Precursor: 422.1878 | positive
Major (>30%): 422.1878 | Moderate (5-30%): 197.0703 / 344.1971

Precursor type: [M+Na]+. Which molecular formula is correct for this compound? C22H29N3O2S. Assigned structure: c1(C(=O)N(C)CCN(C)c2ccccc2)ccccc1SCC(=O)NC(C)C. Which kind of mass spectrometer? Orbitrap ID-X. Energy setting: merged NCE 20/45/60.
